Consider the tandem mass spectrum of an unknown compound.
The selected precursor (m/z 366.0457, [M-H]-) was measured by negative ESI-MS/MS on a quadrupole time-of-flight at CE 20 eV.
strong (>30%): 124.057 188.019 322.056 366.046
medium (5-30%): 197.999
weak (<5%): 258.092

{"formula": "C16H14FNO6S", "smiles": "Cc1ccc(F)cc1NS(=O)(=O)c1cc2c(c(C(=O)O)c1)OCCO2"}
